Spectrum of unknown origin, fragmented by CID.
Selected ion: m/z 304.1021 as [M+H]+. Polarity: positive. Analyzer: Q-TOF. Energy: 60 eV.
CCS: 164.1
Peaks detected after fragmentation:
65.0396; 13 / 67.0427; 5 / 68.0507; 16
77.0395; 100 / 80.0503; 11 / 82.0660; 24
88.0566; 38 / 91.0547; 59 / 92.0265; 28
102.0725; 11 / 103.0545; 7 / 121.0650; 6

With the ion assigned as [M+H]+, the free molecule has mass 304.1021 - 1.0073 = 303.0948.
For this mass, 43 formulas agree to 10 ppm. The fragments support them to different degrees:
C11H12F3N5O2 +1.7 ppm, 100%
C14H14FN5S -1.9 ppm, 100%
C13H18FNO4S +2.5 ppm, 100%
Spectrum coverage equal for C13H18FNO4S and C11H12F3N5O2. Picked C13H18FNO4S, +2.5 ppm, RDBE 5.
Major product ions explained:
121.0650 C8H9O+, loss of C5H10FNO3S
103.0545 C8H7+, loss of C5H12FNO4S
102.0725 C5H9FN+, loss of C8H10O4S
91.0547 C7H7+, loss of C6H12FNO4S
88.0566 C4H7FN+, loss of C9H12O4S
82.0660 C5H8N+, loss of C8H11FO4S
68.0507 C4H6N+, loss of C9H13FO4S
67.0427 C4H5N+, loss of C9H14FO4S
Structural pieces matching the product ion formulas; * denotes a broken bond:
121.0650 *c1cccc(OCC)c1
102.0725 *CC1CC(F)CN1*
88.0566 *C1CC(F)CN1*
With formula C13H18FNO4S, the structure that explains the spectrum is CCOc1cccc(S(=O)(=O)N2CC(F)CC2CO)c1.
